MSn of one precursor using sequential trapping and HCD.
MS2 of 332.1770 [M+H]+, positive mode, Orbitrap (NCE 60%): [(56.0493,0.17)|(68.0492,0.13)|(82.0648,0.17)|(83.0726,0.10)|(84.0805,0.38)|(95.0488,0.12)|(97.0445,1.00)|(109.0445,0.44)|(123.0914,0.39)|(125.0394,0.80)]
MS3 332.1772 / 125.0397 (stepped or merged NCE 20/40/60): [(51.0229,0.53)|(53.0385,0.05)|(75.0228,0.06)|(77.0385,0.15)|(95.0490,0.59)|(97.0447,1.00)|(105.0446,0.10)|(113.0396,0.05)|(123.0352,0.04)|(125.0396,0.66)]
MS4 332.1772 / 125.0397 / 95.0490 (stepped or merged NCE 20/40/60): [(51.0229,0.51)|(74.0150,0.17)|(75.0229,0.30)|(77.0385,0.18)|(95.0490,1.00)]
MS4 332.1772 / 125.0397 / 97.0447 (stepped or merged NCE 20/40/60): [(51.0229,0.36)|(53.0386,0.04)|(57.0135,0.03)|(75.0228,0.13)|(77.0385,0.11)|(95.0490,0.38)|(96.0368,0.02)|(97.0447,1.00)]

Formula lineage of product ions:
C18H23FN3O2+, minus C11H17N3O gives C7H6FO+, minus CO gives C6H6F+
{"formula": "C18H22FN3O2", "smiles": "CCn1cc(C2CCN(C(C(=O)O)c3ccccc3F)CC2)cn1"}
